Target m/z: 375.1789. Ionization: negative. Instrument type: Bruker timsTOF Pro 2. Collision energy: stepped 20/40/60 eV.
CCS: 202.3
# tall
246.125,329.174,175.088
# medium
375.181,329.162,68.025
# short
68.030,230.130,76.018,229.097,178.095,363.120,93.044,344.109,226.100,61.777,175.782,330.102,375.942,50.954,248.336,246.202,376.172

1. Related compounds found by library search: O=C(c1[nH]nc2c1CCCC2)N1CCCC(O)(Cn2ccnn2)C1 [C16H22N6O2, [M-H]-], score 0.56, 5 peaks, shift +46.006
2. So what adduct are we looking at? [M+HCOO]-
3. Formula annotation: C16H22N6O2
4. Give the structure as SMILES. CCNC(=O)c1ccc(N2CCCC(O)(Cn3ccnn3)C2)nc1
